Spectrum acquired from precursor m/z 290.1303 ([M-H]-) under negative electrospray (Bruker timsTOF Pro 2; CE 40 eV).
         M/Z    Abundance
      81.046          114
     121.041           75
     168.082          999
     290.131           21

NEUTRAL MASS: 291.1372
FORMULA: C18H17N3O
FRAGMENTS: 168.082 C12H10N-, 121.041 C6H5N2O-, 81.046 C4H5N2-
SMILES: c1cc(NC(=O)Cn2cc(C)cn2)ccc1-c1ccccc1
NAME: N-{[1,1'-biphenyl]-4-yl}-2-(4-methyl-1H-pyrazol-1-yl)acetamide
